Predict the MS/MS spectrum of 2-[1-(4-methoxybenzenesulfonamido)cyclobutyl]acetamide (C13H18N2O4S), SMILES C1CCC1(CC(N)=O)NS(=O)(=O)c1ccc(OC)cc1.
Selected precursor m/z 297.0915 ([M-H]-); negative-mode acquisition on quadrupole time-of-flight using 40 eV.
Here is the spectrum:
#m/z	relative abundance	assignment
63.963	36	O2S-
106.042	100	C7H6O-
107.037	12
107.052	29	C7H7O-
108.020	6
119.050	4
171.000	15	C6H5NO3S-
171.011	45	C7H7O3S-
175.097	3
186.023	24	C7H8NO3S-
208.007	5	C9H6NO3S-
223.028	3
226.054	22	C10H12NO3S-
238.055	42	C11H12NO3S-
